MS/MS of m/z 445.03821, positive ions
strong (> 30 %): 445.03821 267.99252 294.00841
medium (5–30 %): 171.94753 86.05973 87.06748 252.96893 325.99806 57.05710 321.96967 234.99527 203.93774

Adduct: [M+H]+
Neutral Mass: 444.0313
Formula: C18H18Cl2N2O5S
Precursor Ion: C18H19Cl2N2O5S+
Smiles: O(C)c1ccc(NC(=O)c2cc(S(=O)(=O)N3CCOCC3)c(Cl)cc2Cl)cc1
Instrument: Orbitrap ID-X
Collision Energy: stepped or merged NCE 20/45/60
